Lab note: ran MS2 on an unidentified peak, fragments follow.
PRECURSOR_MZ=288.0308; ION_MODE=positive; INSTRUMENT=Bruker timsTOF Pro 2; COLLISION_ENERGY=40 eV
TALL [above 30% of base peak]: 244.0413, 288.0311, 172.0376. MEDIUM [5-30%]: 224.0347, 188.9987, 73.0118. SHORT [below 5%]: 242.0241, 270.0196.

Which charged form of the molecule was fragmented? [M+H]+. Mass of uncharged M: 287.0228. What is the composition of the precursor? C12H9F3NO2S+. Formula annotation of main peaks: 244.0413 C11H9F3NS+. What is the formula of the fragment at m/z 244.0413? C11H9F3NS+. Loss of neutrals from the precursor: CO2 (carbon dioxide) to 244.0413. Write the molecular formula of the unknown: C12H8F3NO2S. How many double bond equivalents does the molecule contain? 8. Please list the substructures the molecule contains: carboxylic acid; benzene ring; thiazole; trifluoromethyl. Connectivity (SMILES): Cc1nc(-c2ccc(C(F)(F)F)cc2)sc1C(=O)O. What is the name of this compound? 4-methyl-2-[4-(trifluoromethyl)phenyl]-1,3-thiazole-5-carboxylic acid.
